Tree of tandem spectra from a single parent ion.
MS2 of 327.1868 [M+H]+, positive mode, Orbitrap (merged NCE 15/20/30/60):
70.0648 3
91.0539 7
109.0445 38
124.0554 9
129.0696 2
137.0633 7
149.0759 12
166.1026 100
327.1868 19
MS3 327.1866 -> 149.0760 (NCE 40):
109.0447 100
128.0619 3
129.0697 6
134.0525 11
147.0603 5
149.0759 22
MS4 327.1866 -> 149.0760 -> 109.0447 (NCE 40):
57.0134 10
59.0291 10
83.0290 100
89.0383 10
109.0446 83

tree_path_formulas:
C20H24FN2O+ -(C10H14N2O)-> C10H10F+ -(C3H4)-> C7H6F+
1. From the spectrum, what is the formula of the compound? C20H23FN2O
2. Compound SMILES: O=C(NCCCc1ccccc1)NCC1(c2ccc(F)cc2)CC1
